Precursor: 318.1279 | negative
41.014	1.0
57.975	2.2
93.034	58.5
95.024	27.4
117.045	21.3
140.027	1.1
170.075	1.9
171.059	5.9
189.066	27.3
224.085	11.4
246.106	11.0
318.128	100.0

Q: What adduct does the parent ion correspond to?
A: [M-H]-
Q: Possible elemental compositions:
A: C16H21N3O2S (-0.9 ppm), C14H15F2N7 (-1.6 ppm), C24H17N (-2.9 ppm), C9H18FN9OS (+4.0 ppm); 22 CHNOPSFCl formulas within 5 ppm
Q: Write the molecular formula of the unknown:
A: C16H21N3O2S
Q: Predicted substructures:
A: amide, benzene ring
Q: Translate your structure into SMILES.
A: CC(Oc1ccccc1)C(=O)Nc1nnc(CC(C)(C)C)s1
Q: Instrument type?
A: Orbitrap ID-X
Q: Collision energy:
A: stepped or merged NCE 20/45/60
